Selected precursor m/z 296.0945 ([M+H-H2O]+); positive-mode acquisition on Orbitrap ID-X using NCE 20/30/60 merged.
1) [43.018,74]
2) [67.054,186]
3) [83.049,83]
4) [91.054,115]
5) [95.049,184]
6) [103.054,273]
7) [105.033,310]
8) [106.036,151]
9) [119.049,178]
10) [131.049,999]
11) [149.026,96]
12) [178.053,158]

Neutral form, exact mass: 313.0984
What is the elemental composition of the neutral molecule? C14H19NO5S
Annotate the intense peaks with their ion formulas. 178.053 C6H12NO3S+, 131.049 C9H7O+, 119.049 C8H7O+, 105.033 C7H5O+, 103.054 C8H7+, 95.049 C6H7O+, 91.054 C7H7+, 67.054 C5H7+
Tentative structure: O=C(O)c1ccc(CCNS(=O)(=O)CC2CCCO2)cc1
